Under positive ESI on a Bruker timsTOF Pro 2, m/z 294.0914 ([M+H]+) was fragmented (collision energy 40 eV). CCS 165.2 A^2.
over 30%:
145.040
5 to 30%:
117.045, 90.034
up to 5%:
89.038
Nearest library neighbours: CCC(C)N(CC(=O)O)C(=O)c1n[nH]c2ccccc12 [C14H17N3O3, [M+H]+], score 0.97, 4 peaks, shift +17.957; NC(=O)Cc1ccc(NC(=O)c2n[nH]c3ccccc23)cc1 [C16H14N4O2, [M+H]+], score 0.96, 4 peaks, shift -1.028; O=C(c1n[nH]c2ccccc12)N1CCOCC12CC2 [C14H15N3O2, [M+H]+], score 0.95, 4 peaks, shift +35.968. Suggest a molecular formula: C13H15N3O3S. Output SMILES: C1CN(C(=O)c2n[nH]c3ccccc23)CC(C)S1(=O)=O. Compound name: 4-(1H-indazole-3-carbonyl)-2-methyl-1lambda6-thiomorpholine-1,1-dione.
